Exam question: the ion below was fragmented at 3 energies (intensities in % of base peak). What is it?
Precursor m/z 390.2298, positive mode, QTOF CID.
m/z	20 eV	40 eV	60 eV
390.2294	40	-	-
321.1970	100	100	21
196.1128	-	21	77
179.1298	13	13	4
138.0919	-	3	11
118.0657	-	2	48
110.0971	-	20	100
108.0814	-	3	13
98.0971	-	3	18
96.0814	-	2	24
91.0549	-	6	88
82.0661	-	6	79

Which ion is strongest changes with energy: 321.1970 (C21H25N2O+) at the low end, 110.0971 (C7H12N+) at the high end.
ADDUCT: [M+H]+
FRAGMENTS: 321.1970 C21H25N2O+; 196.1128 C14H14N+; 179.1298 C9H15N4+; 138.0919 C8H12NO+; 118.0657 C8H8N+; 110.0971 C7H12N+; 108.0814 C7H10N+; 98.0971 C6H12N+
FORMULA: C23H27N5O
SMILES: O=C(CN1CCC(Cn2ccnn2)CC1)Nc1ccccc1Cc1ccccc1
